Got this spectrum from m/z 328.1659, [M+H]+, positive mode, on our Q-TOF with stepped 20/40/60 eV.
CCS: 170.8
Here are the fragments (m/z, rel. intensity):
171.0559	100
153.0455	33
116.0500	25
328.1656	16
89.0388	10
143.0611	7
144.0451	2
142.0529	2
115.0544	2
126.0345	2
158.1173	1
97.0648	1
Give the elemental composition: C18H21N3O3. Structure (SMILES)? [nH]1cc(-c2ccccc2C(=O)N2CCOC(C3CCCO3)C2)cn1. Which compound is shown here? 2-(oxolan-2-yl)-4-[2-(1H-pyrazol-4-yl)benzoyl]morpholine.
